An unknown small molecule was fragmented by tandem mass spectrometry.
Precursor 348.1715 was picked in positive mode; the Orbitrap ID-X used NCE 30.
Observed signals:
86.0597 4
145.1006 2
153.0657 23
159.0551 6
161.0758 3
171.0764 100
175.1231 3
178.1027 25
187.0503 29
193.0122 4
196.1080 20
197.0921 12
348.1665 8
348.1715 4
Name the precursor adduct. [M+H]+. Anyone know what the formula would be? C18H22FN3O3. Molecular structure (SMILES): C(Cn1ccc(C(=O)N2CCOC(c3cccc(F)c3)C2C)n1)OC.
